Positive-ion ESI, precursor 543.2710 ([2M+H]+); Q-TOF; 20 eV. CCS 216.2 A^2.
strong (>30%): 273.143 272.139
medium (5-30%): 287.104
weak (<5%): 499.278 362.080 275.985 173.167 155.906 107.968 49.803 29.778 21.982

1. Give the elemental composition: C15H17N3O2
2. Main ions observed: 272.139 C15H18N3O2+
3. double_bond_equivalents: 9
